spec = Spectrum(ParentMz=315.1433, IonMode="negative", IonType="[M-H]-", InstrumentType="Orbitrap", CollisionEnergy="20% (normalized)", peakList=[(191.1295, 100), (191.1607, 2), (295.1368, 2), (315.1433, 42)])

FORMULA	C14H19F3N4O
PRECURSOR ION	C14H18F3N4O-
FRAGMENTS	191.1295 C10H15N4-
GROUPS	amide; piperidine; trifluoromethyl
SMILES	O=C(CCC(F)(F)F)N1CCCC(c2n[nH]c(C3CC3)n2)C1
